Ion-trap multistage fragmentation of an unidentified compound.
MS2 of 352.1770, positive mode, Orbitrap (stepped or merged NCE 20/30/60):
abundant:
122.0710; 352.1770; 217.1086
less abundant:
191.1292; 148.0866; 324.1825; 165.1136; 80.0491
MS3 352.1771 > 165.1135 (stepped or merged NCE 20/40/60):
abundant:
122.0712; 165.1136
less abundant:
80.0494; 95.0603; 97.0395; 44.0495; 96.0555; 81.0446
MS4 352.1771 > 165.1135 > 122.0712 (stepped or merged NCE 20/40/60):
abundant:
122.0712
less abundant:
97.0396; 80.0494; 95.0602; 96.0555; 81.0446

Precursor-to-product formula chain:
C19H22N5O2+ -(C11H9NO2)-> C8H13N4+ -(C2H5N)-> C6H8N3+
Q: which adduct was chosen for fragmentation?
[M+H]+
Assigned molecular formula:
C19H21N5O2
Give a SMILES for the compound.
Cc1cccc(N2C(=O)CC(N3CCN(c4ncccn4)CC3)C2=O)c1
